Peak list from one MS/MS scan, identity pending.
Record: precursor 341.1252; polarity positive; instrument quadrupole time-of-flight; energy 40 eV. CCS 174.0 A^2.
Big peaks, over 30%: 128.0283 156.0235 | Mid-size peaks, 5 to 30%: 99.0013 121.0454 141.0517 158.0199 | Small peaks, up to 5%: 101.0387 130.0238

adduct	[M+H]+
formula	C15H18F2N4OS
smiles	Cc1nnc(SC(C)c2ccc(F)cc2F)n1CC(=O)N(C)C
